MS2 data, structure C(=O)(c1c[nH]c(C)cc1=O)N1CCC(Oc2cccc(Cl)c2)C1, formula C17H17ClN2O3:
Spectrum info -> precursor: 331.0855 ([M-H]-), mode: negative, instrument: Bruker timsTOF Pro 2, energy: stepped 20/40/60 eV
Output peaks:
<peaks>
<Peak mz="107.0369" relInt="5"/>
<Peak mz="108.0445" relInt="5" annotation="C6H6NO-"/>
<Peak mz="126.9953" relInt="100" annotation="C6H4ClO-"/>
<Peak mz="203.0825" relInt="52" annotation="C11H11N2O2-"/>
<Peak mz="331.0851" relInt="2" annotation="C17H16ClN2O3-"/>
</peaks>
